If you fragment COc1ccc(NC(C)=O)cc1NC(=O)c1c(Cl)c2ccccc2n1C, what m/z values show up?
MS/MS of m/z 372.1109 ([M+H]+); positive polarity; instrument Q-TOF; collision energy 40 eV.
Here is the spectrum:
192.0217 : 100 C10H7ClNO+ / 166.0423 : 6 C9H9ClN+ / 165.0667 : 2 C8H9N2O2+ / 164.0266 : 33 C9H7ClN+ / 150.0429 : 4 / 131.0736 : 4 C9H9N+ / 123.0000 : 25
